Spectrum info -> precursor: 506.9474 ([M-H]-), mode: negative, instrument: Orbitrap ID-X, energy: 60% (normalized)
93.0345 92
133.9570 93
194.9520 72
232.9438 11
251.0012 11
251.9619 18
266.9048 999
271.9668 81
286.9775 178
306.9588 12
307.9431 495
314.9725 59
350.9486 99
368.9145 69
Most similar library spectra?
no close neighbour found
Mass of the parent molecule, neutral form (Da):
507.9551
Predicted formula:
C22H12Cl4N2O4
Peak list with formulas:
266.9048 C8H3Cl4N2-, 133.9570 C4H2Cl2N-, 93.0345 C6H5O-
Which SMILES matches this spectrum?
O=C(c1ccccc1O)c1[nH]c(Cl)c(Cl)c1-n1c(C(=O)c2ccccc2O)cc(Cl)c1Cl
Name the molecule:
Marinopyrrole A
